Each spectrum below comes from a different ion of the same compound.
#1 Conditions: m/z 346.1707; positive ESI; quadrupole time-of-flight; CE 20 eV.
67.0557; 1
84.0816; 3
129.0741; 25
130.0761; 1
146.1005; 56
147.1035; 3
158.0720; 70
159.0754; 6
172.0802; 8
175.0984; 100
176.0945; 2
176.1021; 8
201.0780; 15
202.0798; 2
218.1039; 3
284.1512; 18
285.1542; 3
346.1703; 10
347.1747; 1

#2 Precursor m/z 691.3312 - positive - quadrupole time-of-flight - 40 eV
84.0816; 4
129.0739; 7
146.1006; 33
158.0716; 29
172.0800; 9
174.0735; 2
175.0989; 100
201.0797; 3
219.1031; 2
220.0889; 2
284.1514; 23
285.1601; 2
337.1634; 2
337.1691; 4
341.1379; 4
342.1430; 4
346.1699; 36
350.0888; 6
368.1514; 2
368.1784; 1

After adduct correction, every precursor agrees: 345.1634 from 346.1707 as [M+H]+; 345.1620 from 691.3312 as [2M+H]+.
What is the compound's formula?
C17H23N5OS
Annotated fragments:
from the [2M+H]+ precursor, 346.1699 C17H24N5OS+; 284.1514 C15H18N5O+; 175.0989 C9H11N4+; 158.0716 C9H8N3+; 146.1006 C7H16NS+
Any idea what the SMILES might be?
CCSC1CCC(NC(=O)NCc2cccc(-n3cncn3)c2)C1
